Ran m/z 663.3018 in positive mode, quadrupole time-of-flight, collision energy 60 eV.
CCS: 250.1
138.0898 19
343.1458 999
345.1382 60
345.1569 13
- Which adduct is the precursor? [2M+Na]+
- Molecular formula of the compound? C17H24N2O2S
- Write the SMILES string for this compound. c12ccccc1CCSC2CNC(=O)N1CCCC(CO)C1
